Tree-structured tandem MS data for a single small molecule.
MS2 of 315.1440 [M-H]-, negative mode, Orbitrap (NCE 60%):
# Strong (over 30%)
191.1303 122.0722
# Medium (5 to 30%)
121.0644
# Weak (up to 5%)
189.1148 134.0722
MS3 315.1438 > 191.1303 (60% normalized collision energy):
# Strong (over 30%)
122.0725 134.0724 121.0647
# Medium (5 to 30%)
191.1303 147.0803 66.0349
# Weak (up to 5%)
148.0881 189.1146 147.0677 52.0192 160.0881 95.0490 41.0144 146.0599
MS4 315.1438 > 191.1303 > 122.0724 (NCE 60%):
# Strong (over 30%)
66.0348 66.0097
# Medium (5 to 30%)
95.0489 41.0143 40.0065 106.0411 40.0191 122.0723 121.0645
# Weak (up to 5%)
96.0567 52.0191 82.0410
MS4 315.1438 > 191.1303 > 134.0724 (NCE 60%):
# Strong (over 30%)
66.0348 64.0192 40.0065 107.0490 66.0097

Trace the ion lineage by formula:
C14H18F3N4O- -(C4H3F3O)-> C10H15N4- -(C4H7N)-> C6H8N3-
C14H18F3N4O- -(C4H3F3O)-> C10H15N4- -(C3H7N)-> C7H8N3-
Determine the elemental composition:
C14H19F3N4O
Structural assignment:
C1CC1c1nc(C2CCCN(C(=O)CCC(F)(F)F)C2)n[nH]1
